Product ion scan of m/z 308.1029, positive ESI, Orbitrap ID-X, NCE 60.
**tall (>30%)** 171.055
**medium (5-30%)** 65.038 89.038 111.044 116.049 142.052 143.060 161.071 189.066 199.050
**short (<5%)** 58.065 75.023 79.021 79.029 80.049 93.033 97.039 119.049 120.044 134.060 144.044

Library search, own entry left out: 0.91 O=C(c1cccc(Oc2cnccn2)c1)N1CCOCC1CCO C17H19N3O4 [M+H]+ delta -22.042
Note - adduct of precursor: [M+H]+
Molecular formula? C17H13N3O3
Note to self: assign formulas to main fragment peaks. 171.055 C10H7N2O+; 143.060 C9H7N2+; 65.038 C5H5+
Which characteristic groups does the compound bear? amide, phenol, benzene ring
Please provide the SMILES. c1ccc(NC(=O)c2cccc(Oc3cnccn3)c2)c(O)c1
